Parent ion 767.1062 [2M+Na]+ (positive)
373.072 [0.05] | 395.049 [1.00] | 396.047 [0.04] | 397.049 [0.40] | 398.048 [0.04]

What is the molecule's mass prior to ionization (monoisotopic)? 372.0601. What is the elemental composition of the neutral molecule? C15H12ClF3N4O2. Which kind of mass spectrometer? Bruker timsTOF Pro 2. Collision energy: 40 eV. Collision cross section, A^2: 245.6.
